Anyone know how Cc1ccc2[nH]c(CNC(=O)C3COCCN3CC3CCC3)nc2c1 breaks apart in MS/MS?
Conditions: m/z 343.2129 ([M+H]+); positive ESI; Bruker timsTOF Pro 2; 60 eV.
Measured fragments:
69.0709 0.03 C5H9+ | 86.0609 1.00 C4H8NO+ | 91.0553 0.04 C7H7+ | 118.0663 0.09 C8H8N+ | 133.0770 0.11 C8H9N2+ | 145.0772 0.60 C9H9N2+ | 154.1235 0.44 C9H16NO+ | 160.0875 0.14 C9H10N3+
CCS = 188.1
